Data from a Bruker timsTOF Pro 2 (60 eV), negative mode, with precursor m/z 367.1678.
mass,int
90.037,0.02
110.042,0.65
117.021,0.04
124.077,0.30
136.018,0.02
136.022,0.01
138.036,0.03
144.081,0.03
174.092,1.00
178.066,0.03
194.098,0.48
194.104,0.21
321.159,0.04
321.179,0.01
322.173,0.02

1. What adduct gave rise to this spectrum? [M+HCOO]-
2. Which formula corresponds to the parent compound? C17H23FN2O3
3. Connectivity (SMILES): CC(C)(C)C(=O)Nc1ccc(F)c(C(=O)NC2CCCOC2)c1
